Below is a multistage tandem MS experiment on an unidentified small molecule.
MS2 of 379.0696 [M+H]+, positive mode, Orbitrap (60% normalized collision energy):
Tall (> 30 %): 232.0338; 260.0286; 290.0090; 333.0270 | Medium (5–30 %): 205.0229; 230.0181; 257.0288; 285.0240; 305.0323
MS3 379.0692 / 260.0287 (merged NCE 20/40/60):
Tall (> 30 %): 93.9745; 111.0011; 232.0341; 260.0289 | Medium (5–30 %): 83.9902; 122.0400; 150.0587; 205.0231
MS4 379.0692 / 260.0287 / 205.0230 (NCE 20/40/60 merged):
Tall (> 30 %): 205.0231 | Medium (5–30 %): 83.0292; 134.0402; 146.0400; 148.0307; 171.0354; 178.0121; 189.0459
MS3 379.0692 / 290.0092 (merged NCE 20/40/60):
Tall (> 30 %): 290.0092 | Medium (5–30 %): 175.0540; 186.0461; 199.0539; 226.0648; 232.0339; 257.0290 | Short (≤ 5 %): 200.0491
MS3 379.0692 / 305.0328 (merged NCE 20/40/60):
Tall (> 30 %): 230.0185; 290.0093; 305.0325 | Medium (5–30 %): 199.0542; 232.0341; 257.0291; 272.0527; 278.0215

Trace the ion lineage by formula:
C16H16FN4O2S2+, minus C3H6O2 gives C13H10FN4S2+
{"formula": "C16H15FN4O2S2", "smiles": "CCOC(=O)c1sc2nc(SC)nc(Nc3ccc(F)cc3)c2c1N", "name": "ethyl 5-amino-4-(4-fluoroanilino)-2-(methylsulfanyl)thieno[2,3-d]pyrimidine-6-carboxylate"}
